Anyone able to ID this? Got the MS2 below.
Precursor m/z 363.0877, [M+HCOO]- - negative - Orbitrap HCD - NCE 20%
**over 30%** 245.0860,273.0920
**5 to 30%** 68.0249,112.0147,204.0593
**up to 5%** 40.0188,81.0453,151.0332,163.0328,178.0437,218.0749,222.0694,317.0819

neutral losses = CH2O2 (formic acid from the adduct) to 317.0819
formula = C13H14N6O2S
smiles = CCc1cc2c(NCCn3cc(C(=O)O)nn3)ncnc2s1
